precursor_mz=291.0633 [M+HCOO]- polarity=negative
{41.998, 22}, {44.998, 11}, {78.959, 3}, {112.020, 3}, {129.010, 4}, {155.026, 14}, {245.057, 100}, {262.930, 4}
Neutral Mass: 246.0652
Candidate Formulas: C9H11FN2O5 (-0.4 ppm), C8H17F2O2PS (-1.6 ppm), C11H15ClO4 (-3.2 ppm); 13 CHNOPSFCl formulas within 5 ppm
Formula: C9H11FN2O5
Diagnostic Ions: 41.998 = cyanate
Class: Nucleosides, nucleotides, and analogues > Pyrimidine nucleosides > Pyrimidine 2-deoxyribonucleosides
Name: floxuridine
Smiles: O=c1[nH]c(=O)n(C2CC(O)C(CO)O2)cc1F
Instrument: Orbitrap ID-X
Collision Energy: stepped or merged NCE 15/20/60
